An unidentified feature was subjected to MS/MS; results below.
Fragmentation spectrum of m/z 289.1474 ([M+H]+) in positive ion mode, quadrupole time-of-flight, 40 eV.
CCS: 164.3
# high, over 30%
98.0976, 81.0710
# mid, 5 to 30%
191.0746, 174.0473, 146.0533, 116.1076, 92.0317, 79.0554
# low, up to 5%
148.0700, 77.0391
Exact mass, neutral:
288.1398
Calculated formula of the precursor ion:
C12H19F2N4O2+
Key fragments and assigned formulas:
191.0746 C6H9F2N4O+, 174.0473 C6H6F2N3O+, 148.0700 C5H8F2N3+, 146.0533 C5H6F2N3+, 116.1076 C6H14NO+, 98.0976 C6H12N+, 81.0710 C6H9+
What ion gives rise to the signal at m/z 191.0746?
C6H9F2N4O+
Lost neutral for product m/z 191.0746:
C6H10O
So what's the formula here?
C12H18F2N4O2
Rings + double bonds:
5
Moieties:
alcohol, urea, pyrazole
In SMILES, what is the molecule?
O=C(Nc1cnn(CC(F)F)c1)NC1CCCCC1O
